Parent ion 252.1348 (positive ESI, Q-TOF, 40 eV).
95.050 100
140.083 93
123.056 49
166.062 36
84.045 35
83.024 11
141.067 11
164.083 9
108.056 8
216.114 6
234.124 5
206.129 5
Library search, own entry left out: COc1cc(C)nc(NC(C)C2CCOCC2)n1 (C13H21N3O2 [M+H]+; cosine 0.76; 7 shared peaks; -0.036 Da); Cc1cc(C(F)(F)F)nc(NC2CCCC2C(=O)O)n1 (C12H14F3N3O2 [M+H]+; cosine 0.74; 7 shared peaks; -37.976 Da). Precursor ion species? [M+H]+. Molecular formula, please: C12H17N3O3. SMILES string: COc1cc(C)nc(NC2CCCC2C(=O)O)n1.
